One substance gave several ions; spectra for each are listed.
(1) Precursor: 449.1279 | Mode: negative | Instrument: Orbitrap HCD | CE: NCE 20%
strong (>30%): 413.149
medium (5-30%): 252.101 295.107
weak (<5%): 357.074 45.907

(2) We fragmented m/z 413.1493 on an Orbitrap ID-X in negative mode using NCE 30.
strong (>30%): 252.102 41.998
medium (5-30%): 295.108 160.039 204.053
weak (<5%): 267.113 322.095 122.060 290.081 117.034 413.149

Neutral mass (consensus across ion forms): 414.1585 from 449.1279 as [M+Cl]-, 414.1566 from 413.1493 as [M-H]-
Q: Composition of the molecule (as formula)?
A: C25H22N2O4
Q: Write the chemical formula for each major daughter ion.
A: from the [M-H]- precursor, 295.108 C17H15N2O3-, 252.102 C16H14NO2-, 204.053 C10H8N2O3-, 160.039 C9H6NO2-, 41.998 CNO-
Q: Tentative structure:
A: COc1cccc(NC(=O)C(Cc2ccccc2)NC(=O)c2cc3ccccc3o2)c1
Q: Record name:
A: EiM08-08779
